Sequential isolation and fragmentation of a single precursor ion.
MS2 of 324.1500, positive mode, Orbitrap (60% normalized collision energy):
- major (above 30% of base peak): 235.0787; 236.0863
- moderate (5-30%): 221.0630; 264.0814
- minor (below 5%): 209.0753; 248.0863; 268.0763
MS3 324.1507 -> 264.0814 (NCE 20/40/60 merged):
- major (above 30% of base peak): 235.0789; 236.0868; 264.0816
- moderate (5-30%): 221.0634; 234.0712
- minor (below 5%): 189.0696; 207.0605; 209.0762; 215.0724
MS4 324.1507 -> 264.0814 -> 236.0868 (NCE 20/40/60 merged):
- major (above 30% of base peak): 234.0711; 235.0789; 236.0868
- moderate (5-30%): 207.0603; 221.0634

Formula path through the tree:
C19H19FN3O+ -(C2H8N2)-> C17H11FNO+ -(CO)-> C16H11FN+
- Ion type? [M+H]+
- Identify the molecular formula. C19H18FN3O
- What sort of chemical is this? Organoheterocyclic compounds > Indoles and derivatives > Indoles
- What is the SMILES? CNCc1ccc(-c2[nH]c3cc(F)cc4c3c2CCNC4=O)cc1
- What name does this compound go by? Rucaparib
